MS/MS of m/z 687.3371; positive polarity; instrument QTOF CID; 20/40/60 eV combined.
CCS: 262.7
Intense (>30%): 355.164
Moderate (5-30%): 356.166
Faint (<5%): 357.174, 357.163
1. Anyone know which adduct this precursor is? [2M+Na]+
2. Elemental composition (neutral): C18H24N2O4
